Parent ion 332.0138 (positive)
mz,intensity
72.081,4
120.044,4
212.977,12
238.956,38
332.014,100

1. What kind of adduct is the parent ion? [M+H]+
2. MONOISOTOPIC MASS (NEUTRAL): 331.0070
3. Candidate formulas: C9H9F3NO7P (-1.1 ppm), C16H10ClNO3S (-1.4 ppm), C9H7ClFN7O2S (+3.2 ppm); 43 CHNOPSFCl formulas within 5 ppm
4. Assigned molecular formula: C16H10ClNO3S
5. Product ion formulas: 238.956 C10H4ClO3S+; 212.977 C9H6ClO2S+; 120.044 C7H6NO+
6. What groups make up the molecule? amide; benzene ring; thiophene; aryl chloride
7. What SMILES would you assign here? O=C(Nc1ccccc1)c1sc2cc3c(cc2c1Cl)OCO3
8. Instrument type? Orbitrap ID-X
9. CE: NCE 20
